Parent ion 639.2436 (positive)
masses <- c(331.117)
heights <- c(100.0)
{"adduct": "[2M+Na]+", "formula": "C17H16N4O2", "precursor_ion": "C34H32N8NaO4+", "fragments": "331.117 C17H16N4NaO2+", "groups": "ester; benzene ring", "smiles": "CC(C(=O)OCc1nnnn1-c1ccccc1)c1ccccc1", "instrument": "Bruker timsTOF Pro 2", "collision_energy": "40 eV", "ccs": "247.2"}
